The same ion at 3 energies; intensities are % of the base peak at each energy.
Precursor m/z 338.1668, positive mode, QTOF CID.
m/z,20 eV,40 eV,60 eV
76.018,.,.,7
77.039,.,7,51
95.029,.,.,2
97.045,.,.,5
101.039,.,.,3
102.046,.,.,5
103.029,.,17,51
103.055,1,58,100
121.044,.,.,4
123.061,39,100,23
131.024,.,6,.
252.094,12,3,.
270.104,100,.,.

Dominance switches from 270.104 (C15H13FN3O+) to 103.055 (C8H7+) across the collision energy range.
In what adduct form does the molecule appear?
[M+H]+
Annotate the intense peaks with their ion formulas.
270.104 C15H13FN3O+, 252.094 C15H11FN3+, 123.061 C8H8F+, 103.055 C8H7+, 103.029 C6H3N2+, 77.039 C6H5+
Candidate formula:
C20H20FN3O
Identify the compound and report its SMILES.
N#Cc1ccc(C(=O)N(CCc2cccc(F)c2)C2CCCC2)nc1
